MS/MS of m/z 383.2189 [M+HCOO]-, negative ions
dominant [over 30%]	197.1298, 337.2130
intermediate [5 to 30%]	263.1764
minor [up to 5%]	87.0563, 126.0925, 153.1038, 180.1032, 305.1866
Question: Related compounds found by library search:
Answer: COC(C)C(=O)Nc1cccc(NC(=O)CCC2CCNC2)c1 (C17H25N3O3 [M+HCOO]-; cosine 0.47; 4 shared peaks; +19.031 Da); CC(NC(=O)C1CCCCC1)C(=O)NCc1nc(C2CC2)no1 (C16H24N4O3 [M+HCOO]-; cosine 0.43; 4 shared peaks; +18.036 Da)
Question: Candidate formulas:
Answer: C18H30N2O4 (+0.4 ppm), C13H31ClN6O2 (+2.9 ppm), C17H33F2O2P (+6.1 ppm); 24 CHNOPSFCl formulas within 10 ppm
Question: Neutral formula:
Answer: C18H30N2O4
Question: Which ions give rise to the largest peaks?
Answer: 337.2130 C18H29N2O4-, 305.1866 C17H25N2O3-, 263.1764 C15H23N2O2-, 197.1298 C10H17N2O2-, 153.1038 C8H13N2O-
Question: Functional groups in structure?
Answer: ester, amide, methoxy
Question: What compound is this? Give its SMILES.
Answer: COC(=O)CC1(NC(=O)C(C)NC(=O)C2CCCCC2)CCCC1
Question: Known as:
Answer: methyl 2-{1-[(2S)-2-(cyclohexylformamido)propanamido]cyclopentyl}acetate
Question: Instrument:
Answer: Bruker timsTOF Pro 2
Question: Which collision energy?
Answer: 20/40/60 eV combined
Question: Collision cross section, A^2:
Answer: 190.7
